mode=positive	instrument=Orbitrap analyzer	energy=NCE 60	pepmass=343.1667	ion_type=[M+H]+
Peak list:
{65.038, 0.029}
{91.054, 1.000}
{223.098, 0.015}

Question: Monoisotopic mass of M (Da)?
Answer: 342.1593
Question: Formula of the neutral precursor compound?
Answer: C20H18N6
Question: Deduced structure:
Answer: c1ccc(Cn2nnc3c(N4CCCc5ccccc54)ncnc32)cc1
